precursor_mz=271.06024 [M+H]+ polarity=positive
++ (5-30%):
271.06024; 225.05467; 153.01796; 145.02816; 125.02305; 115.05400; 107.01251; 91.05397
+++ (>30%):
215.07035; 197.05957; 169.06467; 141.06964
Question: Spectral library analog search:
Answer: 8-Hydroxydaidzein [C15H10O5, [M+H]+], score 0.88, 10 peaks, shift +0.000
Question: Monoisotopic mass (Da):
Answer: 270.0528
Question: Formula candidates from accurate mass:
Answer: C11H6F4N4 (+0.4 ppm), C15H10O5 (+0.5 ppm), C9H3FN10 (+1.3 ppm), C13H12F2O2S (+1.3 ppm), C16H6N4O (-4.4 ppm); 19 CHNOPSFCl formulas within 5 ppm
Question: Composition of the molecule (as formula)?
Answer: C15H10O5
Question: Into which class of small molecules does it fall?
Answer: Phenylpropanoids and polyketides > Isoflavonoids
Question: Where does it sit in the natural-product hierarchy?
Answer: Shikimates and Phenylpropanoids / Isoflavonoids
Question: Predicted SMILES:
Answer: c1cc(-c2coc3cc(O)c(O)cc3c2=O)ccc1O
Question: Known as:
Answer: 6,7,4'-Trihydroxyisoflavone
Question: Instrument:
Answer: Orbitrap ID-X
Question: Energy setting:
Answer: NCE 60
